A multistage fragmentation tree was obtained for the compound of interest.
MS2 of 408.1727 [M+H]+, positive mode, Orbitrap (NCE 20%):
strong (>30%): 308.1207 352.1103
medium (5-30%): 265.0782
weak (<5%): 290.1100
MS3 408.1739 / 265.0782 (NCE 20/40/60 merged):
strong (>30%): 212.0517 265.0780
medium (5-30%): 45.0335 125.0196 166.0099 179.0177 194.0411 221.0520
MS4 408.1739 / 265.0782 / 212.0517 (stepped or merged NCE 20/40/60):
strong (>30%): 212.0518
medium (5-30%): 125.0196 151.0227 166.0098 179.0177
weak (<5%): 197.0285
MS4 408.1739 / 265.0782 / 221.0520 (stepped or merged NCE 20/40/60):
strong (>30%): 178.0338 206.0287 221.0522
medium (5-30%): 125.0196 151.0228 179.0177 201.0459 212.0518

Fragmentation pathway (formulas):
C20H24F2N3O4+, minus C7H13NO2 gives C13H11F2N2O2+, minus C2H4O gives C11H7F2N2O+
formula: C20H23F2N3O4
smiles: COc1cc(C(=O)N2CCN(C(=O)OC(C)(C)C)CC2)nc2c(F)cc(F)cc12
